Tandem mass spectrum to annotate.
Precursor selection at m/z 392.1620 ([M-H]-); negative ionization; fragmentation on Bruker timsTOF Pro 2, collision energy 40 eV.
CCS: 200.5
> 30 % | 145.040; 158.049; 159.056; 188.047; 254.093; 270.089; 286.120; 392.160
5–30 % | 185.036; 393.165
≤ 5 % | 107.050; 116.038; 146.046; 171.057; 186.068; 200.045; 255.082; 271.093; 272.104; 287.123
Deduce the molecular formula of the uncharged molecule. C22H23N3O4
Functional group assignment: amide, methoxy, benzene ring, piperidine
Identify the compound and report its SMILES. COc1ccccc1COC1CCN(C(=O)c2n[nH]c3ccccc3c2=O)CC1
